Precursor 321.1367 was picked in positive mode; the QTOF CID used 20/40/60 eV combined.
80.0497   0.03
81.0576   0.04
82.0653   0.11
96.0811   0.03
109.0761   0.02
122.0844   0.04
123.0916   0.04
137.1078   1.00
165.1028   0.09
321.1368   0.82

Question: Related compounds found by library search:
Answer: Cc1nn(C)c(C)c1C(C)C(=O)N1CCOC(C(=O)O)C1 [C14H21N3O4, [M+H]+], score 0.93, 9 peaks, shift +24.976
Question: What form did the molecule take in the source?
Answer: [M+H]+
Question: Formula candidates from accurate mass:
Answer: C15H17FN4O3 (+3.0 ppm), C15H26ClO3P (-4.3 ppm), C7H22ClFN8OS (-4.9 ppm), C12H21ClF4N2O (+4.9 ppm); 50 CHNOPSFCl formulas within 10 ppm
Question: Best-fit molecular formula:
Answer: C15H17FN4O3
Question: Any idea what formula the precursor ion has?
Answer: C15H18FN4O3+
Question: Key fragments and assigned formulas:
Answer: 165.1028 C9H13N2O+, 137.1078 C8H13N2+, 122.0844 C7H10N2+
Question: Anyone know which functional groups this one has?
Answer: amide, nitro, benzene ring, pyrazole, aryl fluoride
Question: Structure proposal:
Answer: Cc1nn(C)c(C)c1C(C)C(=O)Nc1ccc(F)cc1[N+](=O)[O-]
